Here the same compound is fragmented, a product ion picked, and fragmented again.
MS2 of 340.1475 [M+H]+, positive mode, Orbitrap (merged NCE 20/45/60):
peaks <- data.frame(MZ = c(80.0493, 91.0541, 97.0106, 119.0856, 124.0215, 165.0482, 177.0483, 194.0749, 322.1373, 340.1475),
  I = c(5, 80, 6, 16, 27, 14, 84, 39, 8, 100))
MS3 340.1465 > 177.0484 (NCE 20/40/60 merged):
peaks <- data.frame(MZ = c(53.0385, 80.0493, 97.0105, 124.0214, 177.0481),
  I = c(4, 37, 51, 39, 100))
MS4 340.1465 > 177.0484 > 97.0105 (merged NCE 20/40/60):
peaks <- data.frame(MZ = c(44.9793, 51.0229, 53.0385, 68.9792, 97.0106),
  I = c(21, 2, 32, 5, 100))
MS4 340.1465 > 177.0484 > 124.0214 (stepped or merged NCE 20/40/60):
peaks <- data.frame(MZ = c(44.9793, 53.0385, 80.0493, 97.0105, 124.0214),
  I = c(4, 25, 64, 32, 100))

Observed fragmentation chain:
C19H22N3OS+ -(C10H13NO)-> C9H9N2S+ -(C3H3N)-> C6H6NS+
1. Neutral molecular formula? C19H21N3OS
2. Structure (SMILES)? C(CNC(=O)C(CC)c1ccccc1)c1ncc(-c2cccs2)[nH]1
